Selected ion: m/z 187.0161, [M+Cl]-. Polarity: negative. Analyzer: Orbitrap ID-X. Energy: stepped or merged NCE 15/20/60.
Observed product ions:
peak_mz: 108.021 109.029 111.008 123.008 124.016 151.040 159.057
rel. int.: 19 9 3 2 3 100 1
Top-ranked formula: C8H8O3
Name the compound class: Organooxygen compounds / Carbonyl compounds
Which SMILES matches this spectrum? c1(O)cc(C(C)=O)ccc1O
Name: 3',4'-Dihydroxyacetophenone
Has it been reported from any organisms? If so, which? Picea obovata, Picea glauca
